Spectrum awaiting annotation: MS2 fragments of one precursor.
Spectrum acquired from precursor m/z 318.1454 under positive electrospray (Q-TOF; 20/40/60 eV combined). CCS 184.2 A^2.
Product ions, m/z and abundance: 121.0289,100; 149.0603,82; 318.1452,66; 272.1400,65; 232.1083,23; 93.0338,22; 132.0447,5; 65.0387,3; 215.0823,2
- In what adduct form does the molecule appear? [M+H]+
- Which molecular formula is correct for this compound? C16H19N3O4
- Which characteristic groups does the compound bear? carboxylic acid; amide; benzene ring; pyrazole
- Translate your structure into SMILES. CCOc1ccc(C(=O)Nc2cnn(C(C)(C)C(=O)O)c2)cc1
